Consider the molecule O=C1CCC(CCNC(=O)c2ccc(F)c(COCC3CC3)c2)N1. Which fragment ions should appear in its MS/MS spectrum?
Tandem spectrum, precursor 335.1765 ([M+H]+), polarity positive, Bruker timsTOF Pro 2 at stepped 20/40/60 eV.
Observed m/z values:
-----
263.1204   100 C14H16FN2O2+
153.0355   44 C8H6FO2+
137.0406   29 C8H6FO+
281.1308   25 C14H18FN2O3+
110.0607   20
109.0453   20 C7H6F+
107.0296   20 C7H4F+
335.1771   19 C18H24FN2O3+
207.0826   13 C12H12FO2+
243.1136   6
82.0658   6 C5H8N+
317.1671   4 C18H22FN2O2+
83.0296   3
152.0510   2 C8H7FNO+
-----
Collision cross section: 185.2
